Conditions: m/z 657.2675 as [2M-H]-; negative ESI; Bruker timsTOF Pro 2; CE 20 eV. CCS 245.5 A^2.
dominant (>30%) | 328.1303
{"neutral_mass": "329.1376", "formula": "C17H19N3O4", "precursor_ion": "C34H37N6O8-", "groups": "amide, phenol, benzene ring, piperazine", "smiles": "Cc1cc(CC(=O)N2CCN(C(=O)c3cccc(O)c3)CC2)no1"}
